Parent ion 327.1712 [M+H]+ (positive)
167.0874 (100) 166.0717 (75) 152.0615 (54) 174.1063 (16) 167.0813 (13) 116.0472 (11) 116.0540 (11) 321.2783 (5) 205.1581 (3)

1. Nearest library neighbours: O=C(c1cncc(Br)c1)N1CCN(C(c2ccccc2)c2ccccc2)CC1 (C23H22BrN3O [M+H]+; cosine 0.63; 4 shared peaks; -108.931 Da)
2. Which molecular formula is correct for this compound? C19H22N2O3
3. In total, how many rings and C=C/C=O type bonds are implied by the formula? 10
4. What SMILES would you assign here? CNC(=O)CCNC(=O)COC(c1ccccc1)c1ccccc1
5. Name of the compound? 3-[2-(diphenylmethoxy)acetamido]-N-methylpropanamide
6. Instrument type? Bruker timsTOF Pro 2
7. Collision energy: 20/40/60 eV combined
8. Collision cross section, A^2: 265.1
